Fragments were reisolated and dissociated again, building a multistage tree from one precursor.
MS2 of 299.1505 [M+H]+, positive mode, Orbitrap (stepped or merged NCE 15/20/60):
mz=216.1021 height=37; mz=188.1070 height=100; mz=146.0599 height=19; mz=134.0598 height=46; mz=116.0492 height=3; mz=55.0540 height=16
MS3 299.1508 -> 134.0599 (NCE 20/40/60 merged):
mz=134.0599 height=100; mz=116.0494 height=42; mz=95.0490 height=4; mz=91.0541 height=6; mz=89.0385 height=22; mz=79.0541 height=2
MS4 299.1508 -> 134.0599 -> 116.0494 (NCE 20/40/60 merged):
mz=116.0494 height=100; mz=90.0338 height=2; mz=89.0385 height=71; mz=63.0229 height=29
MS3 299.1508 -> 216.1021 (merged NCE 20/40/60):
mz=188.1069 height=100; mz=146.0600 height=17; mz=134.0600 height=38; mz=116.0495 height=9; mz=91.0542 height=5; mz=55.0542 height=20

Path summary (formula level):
C16H19N4O2+ -(C8H11N3O)-> C8H8NO+ -(H2O)-> C8H6N+
C16H19N4O2+ -(C3H5N3)-> C13H14NO2+
formula	C16H18N4O2
smiles	C(C(=O)Nc1cn[nH]c1)(C(C)C)N1Cc2ccccc2C1=O
